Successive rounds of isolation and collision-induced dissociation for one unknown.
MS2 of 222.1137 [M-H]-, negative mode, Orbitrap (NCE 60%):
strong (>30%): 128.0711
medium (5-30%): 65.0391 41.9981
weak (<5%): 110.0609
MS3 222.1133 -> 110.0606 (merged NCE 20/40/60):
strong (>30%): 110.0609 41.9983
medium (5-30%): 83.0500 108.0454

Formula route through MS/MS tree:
C12H16NO3- -(C6H8O2)-> C6H8NO-
Chemical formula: C12H17NO3. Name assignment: 1-(Cyclopent-3-ene-1-carboxamido)cyclopentane-1-carboxylic acid. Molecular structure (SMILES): O=C(NC1(C(=O)O)CCCC1)C1CC=CC1.
